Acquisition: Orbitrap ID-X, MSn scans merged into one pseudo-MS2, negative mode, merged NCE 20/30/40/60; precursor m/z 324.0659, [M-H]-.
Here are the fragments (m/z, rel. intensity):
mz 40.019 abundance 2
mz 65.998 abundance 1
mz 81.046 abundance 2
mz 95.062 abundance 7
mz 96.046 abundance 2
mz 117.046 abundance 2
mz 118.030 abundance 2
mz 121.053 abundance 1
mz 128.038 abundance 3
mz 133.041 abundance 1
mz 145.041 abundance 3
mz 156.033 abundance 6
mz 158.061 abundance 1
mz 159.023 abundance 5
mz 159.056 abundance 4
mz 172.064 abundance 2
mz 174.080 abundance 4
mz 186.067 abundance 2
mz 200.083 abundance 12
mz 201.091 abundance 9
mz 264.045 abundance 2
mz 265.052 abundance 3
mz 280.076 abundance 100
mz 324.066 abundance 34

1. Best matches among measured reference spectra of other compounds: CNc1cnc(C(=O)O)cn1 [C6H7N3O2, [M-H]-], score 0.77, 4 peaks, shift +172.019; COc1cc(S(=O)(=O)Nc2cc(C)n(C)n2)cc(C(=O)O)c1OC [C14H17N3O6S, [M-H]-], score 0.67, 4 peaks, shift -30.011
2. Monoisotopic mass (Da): 325.0732
3. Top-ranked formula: C13H15N3O5S
4. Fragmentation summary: 280.076 C12H14N3O3S-, 159.023 C5H7N2O2S-, 95.062 C5H7N2-
5. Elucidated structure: COc1ccc(C(=O)O)c(NS(=O)(=O)c2cn(C)nc2C)c1
6. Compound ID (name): 2-(1,3-dimethyl-1H-pyrazole-4-sulfonamido)-4-methoxybenzoic acid
